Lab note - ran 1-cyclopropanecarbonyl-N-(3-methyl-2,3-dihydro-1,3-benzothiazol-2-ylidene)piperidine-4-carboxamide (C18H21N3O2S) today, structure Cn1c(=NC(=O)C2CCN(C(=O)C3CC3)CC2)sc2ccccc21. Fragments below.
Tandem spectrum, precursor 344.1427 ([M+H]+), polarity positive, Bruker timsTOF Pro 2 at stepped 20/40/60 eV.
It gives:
84.082 137 C5H10N+
94.066 26 C6H8N+
112.076 494 C6H10NO+
150.025 122 C7H6N2S+
152.108 96 C9H14NO+
165.049 999 C8H9N2S+
180.103 213 C10H14NO2+
344.143 714 C18H22N3O2S+
